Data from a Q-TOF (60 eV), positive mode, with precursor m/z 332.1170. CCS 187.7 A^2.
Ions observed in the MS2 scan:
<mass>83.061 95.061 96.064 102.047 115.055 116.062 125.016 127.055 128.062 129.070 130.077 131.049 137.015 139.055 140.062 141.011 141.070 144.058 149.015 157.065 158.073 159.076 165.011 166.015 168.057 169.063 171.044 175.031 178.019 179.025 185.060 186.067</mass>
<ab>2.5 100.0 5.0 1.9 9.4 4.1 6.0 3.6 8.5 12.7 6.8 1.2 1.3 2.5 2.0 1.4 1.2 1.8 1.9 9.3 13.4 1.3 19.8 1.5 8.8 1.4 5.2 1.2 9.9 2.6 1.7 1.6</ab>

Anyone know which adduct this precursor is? [M+H]+. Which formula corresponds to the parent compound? C17H18ClN3O2. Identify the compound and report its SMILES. Cc1[nH]cnc1CNC(=O)C1CC12CCOc1ccc(Cl)cc12.
